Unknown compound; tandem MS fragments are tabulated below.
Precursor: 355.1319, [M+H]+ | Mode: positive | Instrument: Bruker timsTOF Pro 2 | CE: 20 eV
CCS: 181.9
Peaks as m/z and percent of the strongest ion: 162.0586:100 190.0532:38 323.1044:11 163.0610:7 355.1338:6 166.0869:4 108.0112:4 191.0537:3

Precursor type [M+H]+; M(neutral) = 355.1319 - 1.0073 = 354.1246 Da.
Got 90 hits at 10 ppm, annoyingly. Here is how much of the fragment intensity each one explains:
C18H19N4O2P +0.2 ppm, 98%
C14H24F2N2O2S2 -0.3 ppm, 100%
C16H22N2O5S -0.9 ppm, 100%
C14H16F2N6O3 -1.6 ppm, 100%
C13H23FN2O6S -4.1 ppm, 100%
Coverage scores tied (C16H22N2O5S, C14H16F2N6O3); formula set to C16H22N2O5S (-0.9 ppm, RDBE 7).
Consistent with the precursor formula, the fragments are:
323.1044 C15H19N2O4S+, loss of methanol (CH4O)
190.0532 C7H12NO3S+, loss of C9H11NO2
166.0869 C9H12NO2+, loss of C7H11NO3S
162.0586 C6H12NO2S+, loss of C10H11NO3
108.0112 C2H6NO2S+, loss of C14H17NO3
Result: methyl 3-(1-methanesulfonylpiperidine-4-amido)-2-methylbenzoate | C16H22N2O5S | COC(=O)c1cccc(NC(=O)C2CCN(S(C)(=O)=O)CC2)c1C
